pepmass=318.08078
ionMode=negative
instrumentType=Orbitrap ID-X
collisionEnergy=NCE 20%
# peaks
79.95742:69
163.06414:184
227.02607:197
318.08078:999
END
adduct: [M-H]-
formula: C16H17NO4S
precursor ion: C16H16NO4S-
fragments: 227.02607 C9H9NO4S-; 163.06414 C9H9NO2-; 79.95742 O3S-
groups: ester, aniline nitrogen, sulfonamide, benzene ring
smiles: CCOC(=O)c1cccc(NS(=O)(=O)Cc2ccccc2)c1
